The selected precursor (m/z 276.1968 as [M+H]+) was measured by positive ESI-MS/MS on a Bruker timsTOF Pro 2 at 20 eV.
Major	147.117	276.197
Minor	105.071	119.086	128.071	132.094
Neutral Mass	275.1885
Formula	C17H25NO2
Fragments	147.117 C11H15+
Smiles	CC(C)(C)c1ccc(CN2CCCC(C(=O)O)C2)cc1
